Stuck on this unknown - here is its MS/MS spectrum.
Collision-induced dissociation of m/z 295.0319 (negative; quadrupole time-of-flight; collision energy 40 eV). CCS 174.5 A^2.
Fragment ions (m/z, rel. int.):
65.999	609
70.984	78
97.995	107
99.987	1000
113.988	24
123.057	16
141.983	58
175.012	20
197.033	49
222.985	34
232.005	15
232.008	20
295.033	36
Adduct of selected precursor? [M-H]-
So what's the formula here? C13H13ClN2O2S
Any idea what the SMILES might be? CCC(NC(=O)c1csc(=O)[nH]1)c1cccc(Cl)c1
